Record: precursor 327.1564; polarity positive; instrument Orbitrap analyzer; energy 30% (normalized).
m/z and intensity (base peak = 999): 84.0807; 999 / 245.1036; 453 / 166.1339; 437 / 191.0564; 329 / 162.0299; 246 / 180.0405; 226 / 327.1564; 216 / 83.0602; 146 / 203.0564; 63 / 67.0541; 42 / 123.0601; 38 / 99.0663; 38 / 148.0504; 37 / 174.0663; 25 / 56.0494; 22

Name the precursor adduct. [M+H]+. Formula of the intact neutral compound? C16H18N6O2. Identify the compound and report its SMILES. Cc1cnn(C2CCN(C(=O)c3ccnc4[nH]c(=O)[nH]c34)CC2)c1.
